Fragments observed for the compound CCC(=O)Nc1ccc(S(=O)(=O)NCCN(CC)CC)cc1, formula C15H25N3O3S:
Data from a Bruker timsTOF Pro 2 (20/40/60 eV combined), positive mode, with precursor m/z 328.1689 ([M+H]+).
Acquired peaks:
72.081:8 = C4H10N+,86.097:14 = C5H12N+,92.050:5 = C6H6N+,93.034:2,100.112:32 = C6H14N+,108.045:11,134.040:3,148.076:15 = C9H10NO+,156.012:5 = C6H6NO2S+,212.038:7 = C9H10NO3S+,255.080:4 = C11H15N2O3S+,328.170:100 = C15H26N3O3S+
